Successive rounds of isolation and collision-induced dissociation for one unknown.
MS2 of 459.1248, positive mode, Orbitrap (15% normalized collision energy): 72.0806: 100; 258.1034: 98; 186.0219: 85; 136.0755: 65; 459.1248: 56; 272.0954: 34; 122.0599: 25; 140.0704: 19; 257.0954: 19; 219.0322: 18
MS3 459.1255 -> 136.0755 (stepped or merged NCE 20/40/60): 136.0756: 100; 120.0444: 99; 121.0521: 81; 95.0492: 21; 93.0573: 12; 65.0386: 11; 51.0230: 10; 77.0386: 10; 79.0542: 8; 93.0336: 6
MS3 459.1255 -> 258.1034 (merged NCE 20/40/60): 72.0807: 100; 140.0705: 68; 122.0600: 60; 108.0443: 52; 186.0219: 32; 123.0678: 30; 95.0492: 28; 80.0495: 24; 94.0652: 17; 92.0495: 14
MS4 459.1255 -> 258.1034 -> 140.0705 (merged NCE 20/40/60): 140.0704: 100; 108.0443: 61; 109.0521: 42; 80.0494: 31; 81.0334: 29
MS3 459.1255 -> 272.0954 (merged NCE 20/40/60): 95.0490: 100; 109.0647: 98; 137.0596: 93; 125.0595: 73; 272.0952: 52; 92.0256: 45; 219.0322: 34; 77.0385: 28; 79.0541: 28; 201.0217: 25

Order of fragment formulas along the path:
C19H27N2O7S2+ -(C8H9O4S)-> C11H18N2O3S+
- How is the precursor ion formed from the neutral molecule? [M+H]+
- State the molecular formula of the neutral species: C19H26N2O7S2
- Give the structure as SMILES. O=S(=O)(c1ccc(OC)c(NS(=O)(=O)c2cc(OC)ccc2OC)c1)N(CC)CC
